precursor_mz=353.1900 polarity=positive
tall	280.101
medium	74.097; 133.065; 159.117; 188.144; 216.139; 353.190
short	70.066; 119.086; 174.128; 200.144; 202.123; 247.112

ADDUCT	[M+H]+
FORMULA	C18H28N2O3S
NEUTRAL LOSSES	C4H11N (diethylamine) to 280.101
SMILES	CCN(CC)S(=O)(=O)CC(=O)N1CCC(c2ccc(C)cc2C)C1
NAME	2-[3-(2,4-dimethylphenyl)pyrrolidin-1-yl]-N,N-diethyl-2-oxoethane-1-sulfonamide
INSTRUMENT	Bruker timsTOF Pro 2
COLLISION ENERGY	20 eV
CCS	189.2
